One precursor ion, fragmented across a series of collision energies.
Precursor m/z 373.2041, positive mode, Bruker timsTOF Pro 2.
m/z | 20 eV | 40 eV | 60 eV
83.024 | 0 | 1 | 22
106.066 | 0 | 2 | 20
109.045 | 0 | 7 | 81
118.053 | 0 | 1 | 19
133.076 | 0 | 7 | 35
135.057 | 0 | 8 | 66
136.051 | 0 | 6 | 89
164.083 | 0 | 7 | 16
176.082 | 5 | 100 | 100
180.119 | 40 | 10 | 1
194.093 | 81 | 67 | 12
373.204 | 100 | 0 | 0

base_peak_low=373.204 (C20H26FN4O2+); base_peak_high=176.082 (C9H10N3O+)
Adduct	[M+H]+
Formula	C20H25FN4O2
Smiles	Cn1nc(C2CCCO2)cc1NC(=O)N1CCCC1Cc1cccc(F)c1
